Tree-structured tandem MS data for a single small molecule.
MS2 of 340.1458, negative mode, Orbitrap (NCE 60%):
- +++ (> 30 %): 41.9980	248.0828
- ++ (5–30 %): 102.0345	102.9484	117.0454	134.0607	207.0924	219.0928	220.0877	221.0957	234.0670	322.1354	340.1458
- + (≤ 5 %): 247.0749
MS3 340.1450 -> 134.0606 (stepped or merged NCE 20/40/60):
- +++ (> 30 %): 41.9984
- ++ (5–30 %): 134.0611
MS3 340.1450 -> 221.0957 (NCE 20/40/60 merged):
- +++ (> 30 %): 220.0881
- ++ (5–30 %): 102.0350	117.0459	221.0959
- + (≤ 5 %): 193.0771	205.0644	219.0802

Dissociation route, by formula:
C22H18N3O- -(C14H10N2)-> C8H8NO-
C22H18N3O- -(C8H7O)-> C14H11N3-
Anyone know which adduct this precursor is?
[M-H]-
Which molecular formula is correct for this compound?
C22H19N3O
Structure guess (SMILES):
Cc1cccc(C(=O)Nc2c(-c3ccccc3)nc3cc(C)ccn23)c1
